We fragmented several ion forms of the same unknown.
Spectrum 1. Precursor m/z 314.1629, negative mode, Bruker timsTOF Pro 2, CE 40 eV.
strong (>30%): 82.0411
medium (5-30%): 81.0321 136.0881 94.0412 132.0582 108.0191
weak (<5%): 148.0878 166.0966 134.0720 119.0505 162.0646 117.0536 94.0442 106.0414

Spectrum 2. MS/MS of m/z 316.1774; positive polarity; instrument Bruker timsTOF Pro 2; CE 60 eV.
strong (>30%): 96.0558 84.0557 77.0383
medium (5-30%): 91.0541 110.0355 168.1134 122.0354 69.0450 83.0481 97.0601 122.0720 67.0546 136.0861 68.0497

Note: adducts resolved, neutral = 315.1702 from 314.1629 as [M-H]-; 315.1701 from 316.1774 as [M+H]+.
formula: C16H21N5O2
fragments: from the [M-H]- precursor, 136.0881 C7H10N3-, 132.0582 C7H6N3-, 108.0191 C4H2N3O-, 94.0412 C4H4N3-, 82.0411 C3H4N3-
smiles: C#CCCC1(CCC(=O)Nc2ccnn2CC2CCOC2)N=N1
